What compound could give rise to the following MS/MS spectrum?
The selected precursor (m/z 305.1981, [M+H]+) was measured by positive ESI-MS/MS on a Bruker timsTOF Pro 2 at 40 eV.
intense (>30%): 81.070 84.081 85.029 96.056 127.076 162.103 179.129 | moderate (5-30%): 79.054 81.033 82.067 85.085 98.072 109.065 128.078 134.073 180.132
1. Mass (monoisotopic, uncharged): 304.1899
2. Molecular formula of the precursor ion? C16H25N4O2+
3. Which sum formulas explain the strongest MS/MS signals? 179.129 C9H15N4+; 96.056 C4H6N3+; 84.081 C5H10N+
4. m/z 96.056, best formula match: C4H6N3+
5. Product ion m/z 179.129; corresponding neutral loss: C7H10O2
6. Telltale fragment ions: 84.081 = tetrahydropyridinium (piperidine type)
7. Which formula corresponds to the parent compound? C16H24N4O2
8. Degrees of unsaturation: 7
9. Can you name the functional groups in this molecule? amide; aniline nitrogen; piperidine
10. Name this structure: 3-(oxolan-2-yl)-1-{4-[(pyridazin-3-yl)amino]piperidin-1-yl}propan-1-one
11. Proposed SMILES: O=C(CCC1CCCO1)N1CCC(Nc2cccnn2)CC1
